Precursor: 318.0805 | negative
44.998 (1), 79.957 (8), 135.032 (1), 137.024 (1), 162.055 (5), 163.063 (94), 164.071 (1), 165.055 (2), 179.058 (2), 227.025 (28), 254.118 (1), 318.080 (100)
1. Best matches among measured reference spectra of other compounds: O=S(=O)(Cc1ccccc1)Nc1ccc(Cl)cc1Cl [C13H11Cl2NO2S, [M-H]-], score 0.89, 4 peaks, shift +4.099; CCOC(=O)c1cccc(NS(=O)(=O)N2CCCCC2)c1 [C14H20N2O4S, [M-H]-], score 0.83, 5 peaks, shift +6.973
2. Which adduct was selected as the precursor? [M-H]-
3. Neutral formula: C16H17NO4S
4. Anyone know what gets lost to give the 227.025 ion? C7H7
5. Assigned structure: CCOC(=O)c1cccc(NS(=O)(=O)Cc2ccccc2)c1
6. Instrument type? Orbitrap ID-X
7. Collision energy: NCE 20/30/60 merged
